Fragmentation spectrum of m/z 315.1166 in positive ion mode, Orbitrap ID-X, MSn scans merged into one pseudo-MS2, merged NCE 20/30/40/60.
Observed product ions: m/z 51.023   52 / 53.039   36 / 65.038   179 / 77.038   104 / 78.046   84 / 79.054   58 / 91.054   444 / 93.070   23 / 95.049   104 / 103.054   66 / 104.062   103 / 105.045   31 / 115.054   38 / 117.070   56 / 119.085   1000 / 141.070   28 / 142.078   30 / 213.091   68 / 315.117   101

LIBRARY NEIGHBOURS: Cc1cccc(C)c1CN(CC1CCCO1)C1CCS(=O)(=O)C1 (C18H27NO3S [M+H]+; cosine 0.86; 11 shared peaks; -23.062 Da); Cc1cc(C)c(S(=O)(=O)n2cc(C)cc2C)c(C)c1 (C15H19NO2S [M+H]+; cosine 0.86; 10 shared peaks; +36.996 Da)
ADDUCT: [M+H]+
FORMULA: C17H18N2O2S
PRECURSOR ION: C17H19N2O2S+
FRAGMENTS: 119.085 C9H11+, 104.062 C8H8+, 103.054 C8H7+, 91.054 C7H7+, 77.038 C6H5+
SMILES: Cc1ccc(C)c(CSC2=NCCN2C(=O)c2ccco2)c1
